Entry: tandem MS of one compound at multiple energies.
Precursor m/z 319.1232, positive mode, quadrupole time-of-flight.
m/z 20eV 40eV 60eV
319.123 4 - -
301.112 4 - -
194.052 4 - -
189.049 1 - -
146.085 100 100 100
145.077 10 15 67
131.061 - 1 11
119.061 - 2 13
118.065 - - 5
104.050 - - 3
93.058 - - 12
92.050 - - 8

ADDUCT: [M+H]+
FRAGMENTS: 146.085 C9H10N2+, 145.077 C9H9N2+, 131.061 C8H7N2+, 119.061 C7H7N2+
FORMULA: C15H18N4O2S
SMILES: CCCc1nc(CS(=O)Cc2cn3cccc(C)c3n2)no1
NAME: 3-[({8-methylimidazo[1,2-a]pyridin-2-yl}methanesulfinyl)methyl]-5-propyl-1,2,4-oxadiazole
